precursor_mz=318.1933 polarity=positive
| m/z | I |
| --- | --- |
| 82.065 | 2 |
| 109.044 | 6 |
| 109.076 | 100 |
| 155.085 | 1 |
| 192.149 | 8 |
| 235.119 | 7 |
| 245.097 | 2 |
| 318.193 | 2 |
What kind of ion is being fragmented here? [M+H]+. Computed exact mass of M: 317.1852. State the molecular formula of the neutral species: C16H23N5O2. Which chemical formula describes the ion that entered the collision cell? C16H24N5O2+. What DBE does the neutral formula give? 8. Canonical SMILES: c1(C)nn(C)cc1CN1CCC(Oc2ncc(OC)cn2)CC1. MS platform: Orbitrap ID-X. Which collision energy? NCE 20.
